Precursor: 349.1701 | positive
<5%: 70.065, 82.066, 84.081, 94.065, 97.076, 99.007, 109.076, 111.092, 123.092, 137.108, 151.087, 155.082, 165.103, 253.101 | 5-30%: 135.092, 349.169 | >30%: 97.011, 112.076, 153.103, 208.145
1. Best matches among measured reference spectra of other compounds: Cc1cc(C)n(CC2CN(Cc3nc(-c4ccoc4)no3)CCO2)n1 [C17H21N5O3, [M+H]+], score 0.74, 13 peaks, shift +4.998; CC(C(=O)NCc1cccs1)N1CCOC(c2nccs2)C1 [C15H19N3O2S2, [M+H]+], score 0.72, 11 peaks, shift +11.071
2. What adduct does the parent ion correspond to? [M+H]+
3. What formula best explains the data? C17H24N4O2S
4. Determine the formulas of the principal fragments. 153.103 C8H13N2O+, 112.076 C6H10NO+, 97.011 C5H5S+
5. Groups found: amide, tertiary amine, morpholine, thiophene, pyrazole
6. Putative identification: 2-{2-[(3,5-dimethyl-1H-pyrazol-1-yl)methyl]morpholin-4-yl}-N-[(thiophen-2-yl)methyl]acetamide
7. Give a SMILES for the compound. C1COC(Cn2nc(C)cc2C)CN1CC(=O)NCc1cccs1
8. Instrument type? Bruker timsTOF Pro 2
9. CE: 40 eV
10. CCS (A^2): 180.3
